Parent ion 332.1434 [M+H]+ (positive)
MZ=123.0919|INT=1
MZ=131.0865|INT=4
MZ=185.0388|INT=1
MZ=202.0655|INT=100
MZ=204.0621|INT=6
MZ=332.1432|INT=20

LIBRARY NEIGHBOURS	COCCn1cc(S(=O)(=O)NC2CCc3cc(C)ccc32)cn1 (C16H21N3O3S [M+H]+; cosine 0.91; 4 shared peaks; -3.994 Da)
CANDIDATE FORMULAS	C9H23ClFN7OS (+1.2 ppm), C17H21N3O2S (+2.0 ppm), C19H22ClNO2 (+6.7 ppm), C17H18FN3O3 (+8.8 ppm); 53 CHNOPSFCl formulas within 10 ppm
FORMULA	C17H21N3O2S
FRAGMENTS	131.0865 C10H11+
SMILES	Cc1ccc2c(c1)CCC2NS(=O)(=O)c1cnn2c1CCCC2
NAME	N-(5-methyl-2,3-dihydro-1H-inden-1-yl)-4H,5H,6H,7H-pyrazolo[1,5-a]pyridine-3-sulfonamide
INSTRUMENT	Bruker timsTOF Pro 2
COLLISION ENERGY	20 eV
CCS	173.9
